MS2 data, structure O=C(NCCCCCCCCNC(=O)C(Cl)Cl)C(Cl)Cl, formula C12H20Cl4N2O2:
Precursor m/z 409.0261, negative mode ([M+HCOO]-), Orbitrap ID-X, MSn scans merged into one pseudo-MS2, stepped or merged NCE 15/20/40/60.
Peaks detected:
MID-SIZE PEAKS | 341.0248,283.0672,279.0660 [C11H17Cl2N2O2-],82.9457 [CHCl2-],44.9978
BIG PEAKS | 363.0183 [C12H19Cl4N2O2-],299.0475 [C11H18Cl3N2O-]
